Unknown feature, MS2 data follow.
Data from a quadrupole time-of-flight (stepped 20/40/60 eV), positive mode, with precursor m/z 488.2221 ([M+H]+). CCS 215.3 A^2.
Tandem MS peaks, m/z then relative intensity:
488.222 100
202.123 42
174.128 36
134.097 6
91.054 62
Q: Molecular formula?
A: C25H33N3O5S
Q: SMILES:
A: C1CN(S(=O)(=O)c2cc(OC)ccc2OC)CCN1C(=O)C1CCCN(Cc2ccccc2)C1
